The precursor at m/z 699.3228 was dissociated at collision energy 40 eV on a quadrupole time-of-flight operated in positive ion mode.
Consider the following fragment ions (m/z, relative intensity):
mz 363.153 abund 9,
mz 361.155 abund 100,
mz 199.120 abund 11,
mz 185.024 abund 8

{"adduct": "[2M+Na]+", "neutral_mass": "338.1664", "formula": "C17H26N2O3S", "precursor_ion": "C34H52N4NaO6S2+", "fragments": "361.155 C17H26N2NaO3S+, 199.120 C11H16N2Na+, 185.024 C6H10NaO3S+", "smiles": "CC(C)CS(=O)(=O)CC(=O)n1ccccc1=NC1CCCCC1"}
